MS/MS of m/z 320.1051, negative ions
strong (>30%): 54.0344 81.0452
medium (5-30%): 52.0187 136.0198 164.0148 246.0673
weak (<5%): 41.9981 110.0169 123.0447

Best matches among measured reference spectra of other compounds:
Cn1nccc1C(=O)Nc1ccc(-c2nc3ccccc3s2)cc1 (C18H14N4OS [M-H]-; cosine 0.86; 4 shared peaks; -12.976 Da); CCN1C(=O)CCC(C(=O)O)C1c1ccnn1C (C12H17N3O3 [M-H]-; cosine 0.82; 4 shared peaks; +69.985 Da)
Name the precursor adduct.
[M-H]-
What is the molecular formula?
C15H16FN3O4
Can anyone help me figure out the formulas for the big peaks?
81.0452 C4H5N2-; 54.0344 C3H4N-; 52.0187 C3H2N-; 41.9981 CNO-
Signature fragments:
41.9981 = cyanate
SMILES:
n1cc(C(=O)O)c(C(=O)NC(C)c2ccc(OC)c(F)c2)n1C
MS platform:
Orbitrap ID-X
Collision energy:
60% (normalized)
